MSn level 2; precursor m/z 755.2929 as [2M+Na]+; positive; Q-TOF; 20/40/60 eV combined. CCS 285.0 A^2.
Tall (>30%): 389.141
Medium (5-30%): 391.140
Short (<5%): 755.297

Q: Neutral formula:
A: C20H22N4OS
